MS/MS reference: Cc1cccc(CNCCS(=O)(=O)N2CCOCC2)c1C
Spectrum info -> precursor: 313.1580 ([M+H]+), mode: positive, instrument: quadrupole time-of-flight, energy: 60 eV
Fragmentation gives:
strong: m/z 119.087 [C9H11+]	91.055 [C7H7+]
medium: m/z 104.063 [C8H8+]	117.071 [C9H9+]	103.055 [C8H7+]	77.039 [C6H5+]	115.055 [C9H7+]	79.054
